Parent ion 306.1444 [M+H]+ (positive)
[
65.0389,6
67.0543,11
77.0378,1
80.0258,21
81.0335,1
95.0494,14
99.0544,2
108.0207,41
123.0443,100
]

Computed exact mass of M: 305.1376. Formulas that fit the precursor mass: C10H20ClN7O2 (+1.4 ppm), C15H19N3O4 (-1.4 ppm), C9H20N7O3P (+2.0 ppm), C13H24FN3S2 (-8.0 ppm), C11H23N5OS2 (+8.9 ppm); 27 CHNOPSFCl formulas within 10 ppm. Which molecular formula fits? C15H19N3O4. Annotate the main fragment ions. 123.0443 C7H7O2+; 95.0494 C6H7O+; 67.0543 C5H7+; 65.0389 C5H5+. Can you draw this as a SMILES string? O=C(NC1COCC1Oc1cnn(C)c1)c1ccoc1CC. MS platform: Bruker timsTOF Pro 2. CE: 60 eV. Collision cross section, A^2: 169.7.
